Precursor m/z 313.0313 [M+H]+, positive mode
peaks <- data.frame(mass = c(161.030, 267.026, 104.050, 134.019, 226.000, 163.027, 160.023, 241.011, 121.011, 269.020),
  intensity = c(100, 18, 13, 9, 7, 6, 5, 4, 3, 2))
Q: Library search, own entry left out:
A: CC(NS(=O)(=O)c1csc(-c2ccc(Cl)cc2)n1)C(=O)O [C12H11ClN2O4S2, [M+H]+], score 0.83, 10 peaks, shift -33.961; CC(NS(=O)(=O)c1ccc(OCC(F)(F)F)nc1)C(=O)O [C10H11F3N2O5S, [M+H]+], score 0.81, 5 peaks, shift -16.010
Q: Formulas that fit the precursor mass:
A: C12H12N2O4S2 (+0.6 ppm), C11H8N2O9 (+3.3 ppm), C11H8F4O6 (-5.4 ppm), C10H11F3N2O2S2 (+8.4 ppm); 91 CHNOPSFCl formulas within 10 ppm
Q: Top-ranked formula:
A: C12H12N2O4S2
Q: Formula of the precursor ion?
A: C12H13N2O4S2+
Q: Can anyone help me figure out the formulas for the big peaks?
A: 267.026 C11H11N2O2S2+; 241.011 C9H9N2O2S2+; 226.000 C9H8NO2S2+; 161.030 C9H7NS+; 160.023 C9H6NS+
Q: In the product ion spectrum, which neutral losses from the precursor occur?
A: CH2O2 (formic acid (or H2O + CO)) to 267.026
Q: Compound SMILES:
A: CC(NS(=O)(=O)c1csc(-c2ccccc2)n1)C(=O)O
Q: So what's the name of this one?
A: (2R)-2-(2-phenyl-1,3-thiazole-4-sulfonamido)propanoic acid
Q: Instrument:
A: Bruker timsTOF Pro 2
Q: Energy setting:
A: 40 eV
Q: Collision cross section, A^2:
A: 167.0
